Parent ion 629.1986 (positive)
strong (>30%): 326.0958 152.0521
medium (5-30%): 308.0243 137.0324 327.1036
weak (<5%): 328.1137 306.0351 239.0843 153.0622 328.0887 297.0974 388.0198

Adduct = [2M+Na]+
Formula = C15H17N3O2S
Precursor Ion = C30H34N6NaO4S2+
Smiles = Cc1cnc(C(NC(=O)c2cc(C3CC3)on2)C2CC2)s1
Instrument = Bruker timsTOF Pro 2
Collision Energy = 60 eV
Ccs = 258.6
